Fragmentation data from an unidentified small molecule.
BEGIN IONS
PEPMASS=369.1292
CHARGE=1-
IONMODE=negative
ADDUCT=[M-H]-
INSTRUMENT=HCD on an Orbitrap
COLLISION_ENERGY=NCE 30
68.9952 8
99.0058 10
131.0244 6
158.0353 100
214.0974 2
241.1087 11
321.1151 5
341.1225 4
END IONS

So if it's [M-H]-, the molecule itself is 369.1292 + 1.0073 = 370.1365 Da.
Of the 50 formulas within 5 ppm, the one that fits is C15H17F3N6O2 (-0.1 ppm, RDBE 9).
Major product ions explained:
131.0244 C7H3N2O-, loss of C8H13F3N4O
99.0058 C2H2F3O-, loss of C13H14N6O
68.9952 CF3-, loss of C14H16N6O2
Formula C15H17F3N6O2 - structure O=C(Nc1ccc(-n2cnnn2)cc1)N1CCCC(OCC(F)(F)F)C1.
